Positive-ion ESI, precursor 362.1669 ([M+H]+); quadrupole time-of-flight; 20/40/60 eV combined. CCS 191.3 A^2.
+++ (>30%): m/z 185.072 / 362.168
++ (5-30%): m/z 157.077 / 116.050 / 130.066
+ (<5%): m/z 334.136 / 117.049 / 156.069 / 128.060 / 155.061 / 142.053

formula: C22H20FN3O
smiles: Cc1ccn(-c2ccc(C(=O)N3CC4(CCC4)c4c(F)cccc43)cc2)n1
name: 4'-fluoro-1'-[4-(3-methyl-1H-pyrazol-1-yl)benzoyl]-1',2'-dihydrospiro[cyclobutane-1,3'-indole]
